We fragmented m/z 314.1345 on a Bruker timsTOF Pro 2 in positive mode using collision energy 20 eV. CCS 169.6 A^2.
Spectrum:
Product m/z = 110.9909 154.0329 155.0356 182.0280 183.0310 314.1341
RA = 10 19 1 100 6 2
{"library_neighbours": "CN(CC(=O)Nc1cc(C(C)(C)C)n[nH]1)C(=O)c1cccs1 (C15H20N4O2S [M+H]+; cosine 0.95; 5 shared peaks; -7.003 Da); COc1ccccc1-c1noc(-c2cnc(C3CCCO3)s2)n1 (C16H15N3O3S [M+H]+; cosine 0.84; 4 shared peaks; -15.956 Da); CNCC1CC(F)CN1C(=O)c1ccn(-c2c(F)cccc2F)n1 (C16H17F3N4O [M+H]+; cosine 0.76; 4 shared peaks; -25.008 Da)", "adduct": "[M+H]+", "formula": "C14H20FN3O2S", "precursor_ion": "C14H21FN3O2S+", "fragments": "182.0280 C8H8NO2S+", "smiles": "CN(CC(=O)N1CCNCC(C)(F)C1)C(=O)c1ccsc1"}
